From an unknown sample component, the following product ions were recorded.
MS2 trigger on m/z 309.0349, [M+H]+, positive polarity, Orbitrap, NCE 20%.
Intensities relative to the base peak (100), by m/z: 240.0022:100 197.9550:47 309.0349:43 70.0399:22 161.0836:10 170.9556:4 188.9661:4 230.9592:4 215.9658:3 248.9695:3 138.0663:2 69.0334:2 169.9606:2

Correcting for [M+H]+, the parent compound comes out at 309.0349 - 1.0073 = 308.0276 Da.
The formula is C12H13BrN4O (+1.1 ppm, RDBE 8).
Annotated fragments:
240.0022 C10H11BrNO+, loss of C2H3N3
197.9550 C7H5BrNO+, loss of C5H9N3
161.0836 C10H11NO+, loss of C2H3BrN3
70.0399 C2H4N3+, loss of C10H10BrNO
Annotation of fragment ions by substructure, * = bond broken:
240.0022 *C(C)CC(=O)Nc1ccc(Br)cc1
197.9550 *C(=O)Nc1ccc(Br)cc1
161.0836 *c1ccc(NC(=O)CC(*)C)cc1
70.0399 *n1cncn1
So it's CC(CC(=O)Nc1ccc(Br)cc1)n1cncn1, which fits C12H13BrN4O.
